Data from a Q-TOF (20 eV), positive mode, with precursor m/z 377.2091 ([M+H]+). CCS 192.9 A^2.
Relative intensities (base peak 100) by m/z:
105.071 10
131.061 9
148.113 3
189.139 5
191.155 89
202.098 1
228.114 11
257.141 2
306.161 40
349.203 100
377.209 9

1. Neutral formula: C21H24N6O
2. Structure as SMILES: c1cccc(CCN2CCN(C(=O)Cc3ccc(-n4cnnn4)cc3)CC2)c1
3. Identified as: 1-[4-(2-phenylethyl)piperazin-1-yl]-2-[4-(1H-1,2,3,4-tetrazol-1-yl)phenyl]ethan-1-one
